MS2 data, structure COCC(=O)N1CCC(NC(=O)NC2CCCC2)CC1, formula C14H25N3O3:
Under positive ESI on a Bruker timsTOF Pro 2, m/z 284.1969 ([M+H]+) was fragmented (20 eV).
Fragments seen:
strong (>30%): 173.129
medium (5-30%): 86.097 128.107 156.102 199.108 284.197
weak (<5%): 102.055
